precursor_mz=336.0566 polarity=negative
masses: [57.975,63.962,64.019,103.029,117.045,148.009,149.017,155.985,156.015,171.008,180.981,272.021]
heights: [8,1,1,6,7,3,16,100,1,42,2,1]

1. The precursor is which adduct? [M-H]-
2. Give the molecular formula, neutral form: C15H16ClN3O2S
3. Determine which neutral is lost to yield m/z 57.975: C14H15ClN2O2
4. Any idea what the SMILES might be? COc1cc(NC(=S)NCc2cccnc2)c(OC)cc1Cl
5. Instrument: Orbitrap ID-X
6. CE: NCE 60
